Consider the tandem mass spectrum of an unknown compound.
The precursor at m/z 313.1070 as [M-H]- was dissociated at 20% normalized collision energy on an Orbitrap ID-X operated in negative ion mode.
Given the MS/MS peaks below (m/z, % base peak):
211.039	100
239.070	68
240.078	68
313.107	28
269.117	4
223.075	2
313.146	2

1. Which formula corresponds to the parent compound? C18H18O5
2. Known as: 2-(3,4-diethoxybenzoyl)benzoic Acid
3. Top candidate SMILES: CCOc1ccc(C(=O)c2ccccc2C(=O)O)cc1OCC
